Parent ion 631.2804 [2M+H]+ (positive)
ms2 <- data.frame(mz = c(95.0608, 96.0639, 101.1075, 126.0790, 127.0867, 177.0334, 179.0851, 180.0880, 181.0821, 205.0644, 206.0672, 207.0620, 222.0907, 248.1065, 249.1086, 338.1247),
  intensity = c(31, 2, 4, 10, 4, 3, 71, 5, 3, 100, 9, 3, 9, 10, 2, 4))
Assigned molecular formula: C12H21N5O3S. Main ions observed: 205.0644 C7H13N2O3S+, 179.0851 C6H15N2O2S+, 95.0608 C5H7N2+. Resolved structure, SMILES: CC(NC(=O)N1CCCN(S(C)(=O)=O)CC1)c1cn[nH]c1. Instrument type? Bruker timsTOF Pro 2. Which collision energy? 60 eV. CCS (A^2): 232.5.
